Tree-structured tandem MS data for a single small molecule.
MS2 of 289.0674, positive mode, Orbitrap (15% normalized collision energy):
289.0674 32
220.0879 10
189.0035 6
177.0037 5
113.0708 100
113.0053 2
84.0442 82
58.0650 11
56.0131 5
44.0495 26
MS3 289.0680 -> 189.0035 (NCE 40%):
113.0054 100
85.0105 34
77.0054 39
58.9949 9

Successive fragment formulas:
C11H17N2O3S2+ -(C4H8N2O)-> C7H9O2S2+
1. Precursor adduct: [M+H]+
2. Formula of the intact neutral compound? C11H16N2O3S2
3. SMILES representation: CCS(=O)(=O)c1ccc(CNC(=O)N2CCC2)s1
